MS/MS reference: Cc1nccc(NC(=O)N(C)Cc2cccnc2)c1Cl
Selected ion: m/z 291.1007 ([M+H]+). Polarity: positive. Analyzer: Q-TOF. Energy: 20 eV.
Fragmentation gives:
|MZ|int|annotation|
|---:|---:|---:|
|92.050|111|C6H6N+|
|94.066|91|C6H8N+|
|123.093|581|C7H11N2+|
|144.022|53||
|169.017|999|C7H6ClN2O+|
|291.101|347|C14H16ClN4O+|
CCS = 164.9
